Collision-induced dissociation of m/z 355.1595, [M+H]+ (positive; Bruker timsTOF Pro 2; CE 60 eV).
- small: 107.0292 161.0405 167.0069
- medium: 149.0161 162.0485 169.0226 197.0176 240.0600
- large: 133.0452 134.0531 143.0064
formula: C18H24ClFN2O2
smiles: CC1(C)COCCN1CCNC(=O)C1CC1c1c(F)cccc1Cl
